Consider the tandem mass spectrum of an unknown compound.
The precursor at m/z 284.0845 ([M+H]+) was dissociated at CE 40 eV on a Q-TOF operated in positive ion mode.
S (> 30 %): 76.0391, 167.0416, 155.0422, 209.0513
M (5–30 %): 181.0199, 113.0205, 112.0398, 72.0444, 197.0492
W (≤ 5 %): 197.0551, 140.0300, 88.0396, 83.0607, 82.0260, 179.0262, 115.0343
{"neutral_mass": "283.0768", "precursor_ion": "C12H12F2N3O3+", "fragments": "167.0416 C8H5F2N2+, 155.0422 C7H5F2N2+, 76.0391 C2H6NO2+", "formula": "C12H11F2N3O3", "rdbe": "8", "groups": "amide, alcohol, benzene ring, aryl fluoride", "smiles": "O=C(CO)NCCc1nc(-c2cc(F)cc(F)c2)no1"}
